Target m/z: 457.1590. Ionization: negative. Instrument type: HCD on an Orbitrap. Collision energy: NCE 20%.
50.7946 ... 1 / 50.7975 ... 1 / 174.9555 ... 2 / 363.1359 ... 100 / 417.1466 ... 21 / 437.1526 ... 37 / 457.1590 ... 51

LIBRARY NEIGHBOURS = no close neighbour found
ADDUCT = [M-H]-
NEUTRAL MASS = 458.1678
FORMULA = C22H21F3N6O2
PRECURSOR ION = C22H20F3N6O2-
FRAGMENTS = 437.1526 C22H19F2N6O2-; 417.1466 C22H18FN6O2-
SMILES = C=CC(=O)Nc1cc(C)ccc1Nc1nc(Nc2cc(OC)ncc2C)ncc1C(F)(F)F
